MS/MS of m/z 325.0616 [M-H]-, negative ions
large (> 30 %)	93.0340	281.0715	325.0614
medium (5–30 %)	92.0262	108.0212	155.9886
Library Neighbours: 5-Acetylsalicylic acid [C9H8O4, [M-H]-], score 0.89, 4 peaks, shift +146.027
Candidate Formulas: C10H8F2N8O3 (+0.4 ppm), C12H14N4O5S (+1.2 ppm), C13H7FN8O2 (+3.9 ppm); 92 CHNOPSFCl formulas within 10 ppm
Formula: C12H14N4O5S
Precursor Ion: C12H13N4O5S-
Neutral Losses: CO2 (carbon dioxide) to 281.0715
Smiles: O=S(=O)(NCCCn1cncn1)c1ccc(O)c(C(=O)O)c1
Name: 2-hydroxy-5-{[3-(1H-1,2,4-triazol-1-yl)propyl]sulfamoyl}benzoic acid
Instrument: Bruker timsTOF Pro 2
Collision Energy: stepped 20/40/60 eV
Ccs: 167.7
